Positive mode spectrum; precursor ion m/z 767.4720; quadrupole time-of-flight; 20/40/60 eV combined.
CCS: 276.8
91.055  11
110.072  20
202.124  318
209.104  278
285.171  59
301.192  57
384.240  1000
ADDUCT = [2M+H]+
FORMULA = C21H29N5O2
RDBE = 10
SMILES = c1cccc(CC2CCN(C(=O)N3CC(OC)CC3c3nncn3C)CC2)c1
NAME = 4-benzyl-1-[(2S,4R)-4-methoxy-2-(4-methyl-4H-1,2,4-triazol-3-yl)pyrrolidine-1-carbonyl]piperidine
